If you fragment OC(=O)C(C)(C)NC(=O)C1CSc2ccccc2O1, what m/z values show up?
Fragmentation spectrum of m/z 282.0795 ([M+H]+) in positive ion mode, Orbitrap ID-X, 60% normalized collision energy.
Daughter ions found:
43.0178[5%](C2H3O+)  44.9793[38%](CHS+)  58.0650[19%](C3H8N+)  79.0541[2%](C6H7+)  107.0491[12%](C7H7O+)  118.0413[8%](C8H6O+)  123.0263[49%](C7H7S+)  151.0213[100%](C8H7OS+)
